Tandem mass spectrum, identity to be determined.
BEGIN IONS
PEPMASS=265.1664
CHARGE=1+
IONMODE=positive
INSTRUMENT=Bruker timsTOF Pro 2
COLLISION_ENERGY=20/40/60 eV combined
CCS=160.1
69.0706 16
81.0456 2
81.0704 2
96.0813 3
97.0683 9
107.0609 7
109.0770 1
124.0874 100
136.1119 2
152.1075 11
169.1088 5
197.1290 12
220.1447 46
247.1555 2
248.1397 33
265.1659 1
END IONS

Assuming [M+H]+, what neutral mass results? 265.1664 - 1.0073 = 264.1591 Da.
At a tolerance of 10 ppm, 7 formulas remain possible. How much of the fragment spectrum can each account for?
C13H20N4O2 +1.9 ppm, 88%
C10H21FN4O3 -2.4 ppm, 2%
C13H28OS2 +3.7 ppm, 1%
C8H21ClN8 +5.1 ppm, 1%
C13H20N4O2 accounts for the largest share of fragment intensity and is selected (+1.9 ppm, RDBE 6).
Candidate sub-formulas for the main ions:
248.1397 C13H18N3O2+, loss of ammonia (H3N)
220.1447 C12H18N3O+, loss of formamide (or NH3 + CO) (CH3NO)
197.1290 C10H17N2O2+, loss of C3H4N2
169.1088 C7H13N4O+, loss of C6H8O
152.1075 C9H14NO+, loss of C4H7N3O
124.0874 C6H10N3+, loss of C7H11NO2
107.0609 C6H7N2+, loss of C7H14N2O2
69.0706 C5H9+, loss of C8H12N4O2
Pretty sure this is CC(Cn1cccn1)(NC(=O)C1CCCC1)C(N)=O - formula checks out as C13H20N4O2.
